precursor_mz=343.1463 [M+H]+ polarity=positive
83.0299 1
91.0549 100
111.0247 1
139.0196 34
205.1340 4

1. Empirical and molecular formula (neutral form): C19H19FN2O3
2. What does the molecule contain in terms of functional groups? amide, lactam, phenol, benzene ring, aryl fluoride
3. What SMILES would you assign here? O=C(NCC1CC(=O)N(Cc2ccccc2)C1)c1ccc(F)cc1O
4. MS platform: Bruker timsTOF Pro 2
5. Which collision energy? 40 eV
6. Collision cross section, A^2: 175.8
